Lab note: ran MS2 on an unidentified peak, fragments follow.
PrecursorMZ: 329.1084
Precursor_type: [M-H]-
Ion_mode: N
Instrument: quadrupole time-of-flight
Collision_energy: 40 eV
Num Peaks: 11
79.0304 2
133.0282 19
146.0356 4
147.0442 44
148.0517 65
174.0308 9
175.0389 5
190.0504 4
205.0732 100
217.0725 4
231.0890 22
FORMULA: C16H18N4O2S
GROUPS: amide; phenol; pyridine; thiophene; pyrazole
NAME: 4-hydroxy-N,1-dimethyl-N-[1-(thiophen-2-yl)propan-2-yl]-1H-pyrazolo[3,4-b]pyridine-5-carboxamide
SMILES: CC(Cc1cccs1)N(C)C(=O)c1cnc2c(cnn2C)c1O
